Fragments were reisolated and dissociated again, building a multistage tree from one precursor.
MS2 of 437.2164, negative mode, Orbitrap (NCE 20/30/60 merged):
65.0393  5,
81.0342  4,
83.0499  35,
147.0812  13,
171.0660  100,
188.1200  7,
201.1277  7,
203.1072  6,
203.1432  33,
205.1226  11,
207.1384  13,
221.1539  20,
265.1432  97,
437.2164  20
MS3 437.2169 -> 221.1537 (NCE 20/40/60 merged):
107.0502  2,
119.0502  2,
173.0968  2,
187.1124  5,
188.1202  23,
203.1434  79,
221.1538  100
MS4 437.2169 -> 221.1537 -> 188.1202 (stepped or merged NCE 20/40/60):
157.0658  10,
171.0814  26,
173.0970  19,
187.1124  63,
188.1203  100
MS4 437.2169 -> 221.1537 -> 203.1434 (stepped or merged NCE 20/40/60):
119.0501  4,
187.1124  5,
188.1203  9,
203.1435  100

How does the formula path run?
C23H33O8- -(C9H12O6)-> C14H21O2- -(CH5O)-> C13H16O-
C23H33O8- -(C9H12O6)-> C14H21O2- -(H2O)-> C14H19O-
Which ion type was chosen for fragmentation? [M-H]-
Candidate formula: C23H34O8
Candidate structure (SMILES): CC(O)C(O)C=CC=CC(=O)OC1C=C(C(=O)O)C(O)(CO)C2(C)CCCC(C)(C)C12
